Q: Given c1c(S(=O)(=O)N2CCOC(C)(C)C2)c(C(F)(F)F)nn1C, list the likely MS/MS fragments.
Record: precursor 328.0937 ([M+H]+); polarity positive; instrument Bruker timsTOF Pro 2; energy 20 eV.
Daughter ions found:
large [>30%] | 115.100 [C6H13NO+]
medium [5-30%] | 84.081 [C5H10N+], 114.092 [C6H12NO+], 212.994 [C5H4F3N2O2S+], 256.035 [C10H8F2N3OS+], 328.093 [C11H17F3N3O3S+]
small [<5%] | 98.097 [C6H12N+], 216.025, 236.027, 236.033
Collision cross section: 161.1
